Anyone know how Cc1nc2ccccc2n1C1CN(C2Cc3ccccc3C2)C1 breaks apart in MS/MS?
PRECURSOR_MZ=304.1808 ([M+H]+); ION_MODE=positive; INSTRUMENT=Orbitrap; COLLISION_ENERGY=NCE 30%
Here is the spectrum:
56.050:169 / 117.070:1000 / 133.076:22 / 145.076:57 / 171.092:23 / 172.112:348 / 304.182:70.
